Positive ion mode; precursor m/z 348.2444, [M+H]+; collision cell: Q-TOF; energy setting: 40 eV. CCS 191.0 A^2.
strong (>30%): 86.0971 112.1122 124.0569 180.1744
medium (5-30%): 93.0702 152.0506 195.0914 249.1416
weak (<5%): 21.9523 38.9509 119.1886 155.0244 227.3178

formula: C20H30FN3O
smiles: CC1CCN(CC2CCCN(C(C(N)=O)c3ccc(F)cc3)C2)CC1
